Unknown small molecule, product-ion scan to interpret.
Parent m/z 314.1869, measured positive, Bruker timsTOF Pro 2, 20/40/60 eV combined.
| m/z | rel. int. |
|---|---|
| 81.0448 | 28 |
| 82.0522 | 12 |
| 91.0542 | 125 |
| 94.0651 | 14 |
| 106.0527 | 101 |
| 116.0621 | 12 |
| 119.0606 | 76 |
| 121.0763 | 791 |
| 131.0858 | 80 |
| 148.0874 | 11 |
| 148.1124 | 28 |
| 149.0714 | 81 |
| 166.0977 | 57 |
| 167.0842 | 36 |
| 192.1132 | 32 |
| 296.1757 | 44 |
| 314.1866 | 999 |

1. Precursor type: [M+H]+
2. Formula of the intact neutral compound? C18H23N3O2
3. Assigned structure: CC(NC(=O)C1CCn2ccnc2C1)C(O)Cc1ccccc1
